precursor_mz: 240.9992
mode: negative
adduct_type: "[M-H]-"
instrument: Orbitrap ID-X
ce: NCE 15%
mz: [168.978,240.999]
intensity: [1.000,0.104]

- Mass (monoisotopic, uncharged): 242.0070
- Possible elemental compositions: C9H6O8 (+0.9 ppm), C7H6ClF3N2O2 (-2.1 ppm), C9H5F2N2O2P (+3.3 ppm), C9H10Cl2F2O (-5.0 ppm); 15 CHNOPSFCl formulas within 5 ppm
- Identify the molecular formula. C7H6ClF3N2O2
- Which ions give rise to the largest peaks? 168.978 C4HClF3N2-
- Calculate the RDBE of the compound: 4
- Predicted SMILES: O=C(O)CCn1cc(Cl)c(C(F)(F)F)n1
